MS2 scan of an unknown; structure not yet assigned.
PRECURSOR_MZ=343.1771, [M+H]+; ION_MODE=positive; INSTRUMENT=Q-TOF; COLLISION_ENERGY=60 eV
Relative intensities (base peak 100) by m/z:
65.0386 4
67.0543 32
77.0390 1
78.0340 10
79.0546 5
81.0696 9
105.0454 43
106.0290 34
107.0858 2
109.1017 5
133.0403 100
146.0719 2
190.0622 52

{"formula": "C18H22N4O3", "smiles": "Cn1c(=O)c2ccc(C(=O)NCCC3=CCCCC3)nc2n(C)c1=O"}
